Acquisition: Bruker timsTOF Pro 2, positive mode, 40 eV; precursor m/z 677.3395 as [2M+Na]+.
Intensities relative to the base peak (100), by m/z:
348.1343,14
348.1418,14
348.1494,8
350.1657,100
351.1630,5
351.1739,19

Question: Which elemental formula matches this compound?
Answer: C16H23F2N3O2
